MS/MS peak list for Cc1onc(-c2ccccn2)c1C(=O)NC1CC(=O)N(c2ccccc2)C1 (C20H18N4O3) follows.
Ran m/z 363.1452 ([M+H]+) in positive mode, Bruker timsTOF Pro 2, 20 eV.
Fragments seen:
dominant (> 30 %) at m/z 160.076, 187.051, 204.077, 363.146.
Ion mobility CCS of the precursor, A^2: 188.7
